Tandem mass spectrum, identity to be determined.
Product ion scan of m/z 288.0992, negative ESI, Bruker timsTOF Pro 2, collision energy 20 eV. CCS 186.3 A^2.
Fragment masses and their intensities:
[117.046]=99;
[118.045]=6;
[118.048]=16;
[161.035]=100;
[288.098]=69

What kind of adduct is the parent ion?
[M-H]-
Which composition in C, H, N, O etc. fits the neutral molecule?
C14H15N3O4
Which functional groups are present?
carboxylic acid; amide; pyridine; morpholine; pyrazole
Any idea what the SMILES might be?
O=C(O)CC1CN(C(=O)c2cnn3ccccc23)CCO1
